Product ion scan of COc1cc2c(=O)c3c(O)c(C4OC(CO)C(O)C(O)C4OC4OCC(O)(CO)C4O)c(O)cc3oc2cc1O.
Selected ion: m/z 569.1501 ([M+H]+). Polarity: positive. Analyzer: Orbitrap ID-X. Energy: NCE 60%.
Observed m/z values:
m/z: 69.033,85.028,271.060,285.076,287.055,298.047,299.055,313.071,317.065,327.086,341.065,353.065
Relative intensity: 0.182,0.127,0.277,0.127,1.000,0.107,0.215,0.438,0.659,0.114,0.104,0.163
